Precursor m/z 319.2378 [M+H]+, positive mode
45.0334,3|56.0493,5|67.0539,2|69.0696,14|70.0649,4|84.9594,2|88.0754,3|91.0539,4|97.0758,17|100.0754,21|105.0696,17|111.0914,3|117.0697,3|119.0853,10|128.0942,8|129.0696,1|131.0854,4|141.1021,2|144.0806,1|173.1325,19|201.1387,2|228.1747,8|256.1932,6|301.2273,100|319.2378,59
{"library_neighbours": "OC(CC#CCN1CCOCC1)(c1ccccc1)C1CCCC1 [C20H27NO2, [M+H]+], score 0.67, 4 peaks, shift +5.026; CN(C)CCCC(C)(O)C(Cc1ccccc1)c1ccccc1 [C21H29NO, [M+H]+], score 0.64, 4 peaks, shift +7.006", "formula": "C19H30N2O2", "diagnostic_ions": "91.0539 = benzyl/tropylium", "smiles": "OCCN1CCN(CC(O)c2ccc(C3CCCC3)cc2)CC1", "instrument": "Orbitrap ID-X", "collision_energy": "merged NCE 20/30/60"}
